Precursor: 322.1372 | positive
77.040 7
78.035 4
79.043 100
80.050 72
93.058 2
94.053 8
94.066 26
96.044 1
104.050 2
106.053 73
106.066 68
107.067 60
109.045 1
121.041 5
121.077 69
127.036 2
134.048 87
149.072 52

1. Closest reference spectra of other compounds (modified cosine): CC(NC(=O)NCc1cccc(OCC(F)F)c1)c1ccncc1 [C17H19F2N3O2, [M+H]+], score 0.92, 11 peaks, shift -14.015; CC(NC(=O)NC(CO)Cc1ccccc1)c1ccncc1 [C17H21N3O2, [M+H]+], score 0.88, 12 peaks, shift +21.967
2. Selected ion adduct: [M+H]+
3. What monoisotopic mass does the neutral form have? 321.1289
4. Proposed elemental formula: C16H17F2N3O2
5. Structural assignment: CC(NC(=O)NCCOc1ccc(F)c(F)c1)c1ccncc1
6. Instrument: Bruker timsTOF Pro 2
7. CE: 60 eV
8. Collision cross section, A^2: 166.9
